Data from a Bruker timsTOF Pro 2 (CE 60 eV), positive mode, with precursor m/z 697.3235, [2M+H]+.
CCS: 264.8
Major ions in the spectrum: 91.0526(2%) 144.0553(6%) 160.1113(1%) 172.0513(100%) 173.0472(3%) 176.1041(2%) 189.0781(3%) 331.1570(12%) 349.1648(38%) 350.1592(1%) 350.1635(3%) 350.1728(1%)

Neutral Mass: 348.1586
Formula: C20H20N4O2
Smiles: O=C(c1cccc(-n2cncn2)c1)N1CCC(CO)(c2ccccc2)C1
Name: {3-phenyl-1-[3-(1H-1,2,4-triazol-1-yl)benzoyl]pyrrolidin-3-yl}methanol
